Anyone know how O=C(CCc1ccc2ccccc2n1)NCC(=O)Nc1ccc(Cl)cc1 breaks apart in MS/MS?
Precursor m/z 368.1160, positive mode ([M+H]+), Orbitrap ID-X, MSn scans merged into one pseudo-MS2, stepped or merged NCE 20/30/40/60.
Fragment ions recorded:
51.0229 3
75.0229 5
77.0385 4
95.0491 3
115.0543 4
128.0494 41
129.0447 4
146.0600 20
154.0651 3
156.0808 71
160.0758 3
184.0758 100
